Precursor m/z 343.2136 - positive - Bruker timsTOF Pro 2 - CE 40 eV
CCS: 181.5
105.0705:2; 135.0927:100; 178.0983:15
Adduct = [M+H]+
Neutral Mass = 342.2056
Formula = C19H26N4O2
Precursor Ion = C19H27N4O2+
Smiles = COc1ccccc1CCN(C)C(=O)NCc1cn2c(n1)CCCC2
